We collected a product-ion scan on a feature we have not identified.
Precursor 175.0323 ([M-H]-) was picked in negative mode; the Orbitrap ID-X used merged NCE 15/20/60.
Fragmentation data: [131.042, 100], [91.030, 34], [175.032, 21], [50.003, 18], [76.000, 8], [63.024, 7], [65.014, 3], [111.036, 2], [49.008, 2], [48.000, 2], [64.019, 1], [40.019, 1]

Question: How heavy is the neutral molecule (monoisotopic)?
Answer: 176.0397
Question: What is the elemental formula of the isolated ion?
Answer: C6H5F2N2O2-
Question: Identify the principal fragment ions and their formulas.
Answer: 131.042 C5H5F2N2-, 91.030 C5H3N2-
Question: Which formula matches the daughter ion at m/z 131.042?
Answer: C5H5F2N2-
Question: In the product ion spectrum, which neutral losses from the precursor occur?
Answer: CO2 (carbon dioxide) to 131.042
Question: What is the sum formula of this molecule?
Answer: C6H6F2N2O2
Question: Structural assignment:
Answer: FC(F)c1nn(C)cc1C(=O)O
Question: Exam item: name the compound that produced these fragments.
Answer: 3-(DIFLUOROMETHYL)-1-METHYL-1H-PYRAZOLE-4-CARBOXYLIC ACID
